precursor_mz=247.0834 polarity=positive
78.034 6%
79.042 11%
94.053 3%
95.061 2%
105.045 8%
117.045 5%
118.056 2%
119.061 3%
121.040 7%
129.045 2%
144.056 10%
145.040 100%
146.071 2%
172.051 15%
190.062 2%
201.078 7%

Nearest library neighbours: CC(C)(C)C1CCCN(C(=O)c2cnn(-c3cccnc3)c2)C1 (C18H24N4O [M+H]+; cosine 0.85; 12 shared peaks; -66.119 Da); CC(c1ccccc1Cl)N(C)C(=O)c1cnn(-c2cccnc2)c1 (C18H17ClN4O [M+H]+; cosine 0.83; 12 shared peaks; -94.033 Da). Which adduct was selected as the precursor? [M+H]+. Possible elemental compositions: C8H17ClF2N2S (-3.2 ppm), C11H10N4O3 (+3.4 ppm), C10H15ClN2O3 (-4.0 ppm), C6H11ClN8O (+6.9 ppm), C7H16ClFN2O4 (-8.7 ppm); 22 CHNOPSFCl formulas within 10 ppm. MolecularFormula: C11H10N4O3. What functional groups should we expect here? carboxylic acid, amide, pyridine, pyrazole. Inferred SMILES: O=C(O)CNC(=O)c1cnn(-c2cccnc2)c1. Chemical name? 2-{[1-(pyridin-3-yl)-1H-pyrazol-4-yl]formamido}acetic acid. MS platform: Bruker timsTOF Pro 2. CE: 40 eV. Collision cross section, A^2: 164.8.
